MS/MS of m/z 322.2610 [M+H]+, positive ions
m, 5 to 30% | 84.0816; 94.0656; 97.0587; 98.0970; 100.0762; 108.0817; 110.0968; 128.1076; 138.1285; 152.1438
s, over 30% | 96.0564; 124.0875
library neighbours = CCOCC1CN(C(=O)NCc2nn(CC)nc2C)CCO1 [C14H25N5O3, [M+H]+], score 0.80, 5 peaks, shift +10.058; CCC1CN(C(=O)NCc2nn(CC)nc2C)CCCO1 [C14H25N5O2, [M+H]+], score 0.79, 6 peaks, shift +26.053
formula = C17H31N5O
fragments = 128.1076 C7H14NO+; 124.0875 C6H10N3+; 108.0817 C7H10N+; 98.0970 C6H12N+; 96.0564 C4H6N3+
smiles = CCn1nnc(C)c1CN1CCC(O)(CN2CCCCC2)CC1
instrument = Bruker timsTOF Pro 2
collision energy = 60 eV
ccs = 187.2
